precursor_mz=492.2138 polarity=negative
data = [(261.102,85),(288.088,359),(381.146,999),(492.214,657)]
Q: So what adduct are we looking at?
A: [M-H]-
Q: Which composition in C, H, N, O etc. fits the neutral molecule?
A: C28H27N7O2
Q: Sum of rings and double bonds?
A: 19
Q: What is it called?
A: JNK-IN-7
Q: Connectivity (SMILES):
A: CN(C)CC=CC(=O)Nc1cccc(C(=O)Nc2ccc(Nc3nccc(-c4cccnc4)n3)cc2)c1
Q: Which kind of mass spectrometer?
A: Orbitrap ID-X, MSn scans merged into one pseudo-MS2
Q: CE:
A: stepped or merged NCE 20/30/40/60
